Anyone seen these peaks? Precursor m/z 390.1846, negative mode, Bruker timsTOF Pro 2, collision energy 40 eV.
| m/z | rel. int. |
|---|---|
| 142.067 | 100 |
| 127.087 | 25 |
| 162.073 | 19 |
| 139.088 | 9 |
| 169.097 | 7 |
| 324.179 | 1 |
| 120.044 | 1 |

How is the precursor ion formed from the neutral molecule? [M+HCOO]-
Candidate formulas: C16H25F2N3O3 (0.0 ppm), C19H24FN3O2 (+3.3 ppm), C14H30F2NO4P (-4.8 ppm), C16H28FN3O2S (-6.5 ppm); 38 CHNOPSFCl formulas within 10 ppm
What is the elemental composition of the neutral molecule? C16H25F2N3O3
Identify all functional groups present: amide, piperazine
Structure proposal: CC(=O)N1CCN(C(=O)CCNC(=O)C2CCC(F)(F)CC2)CC1
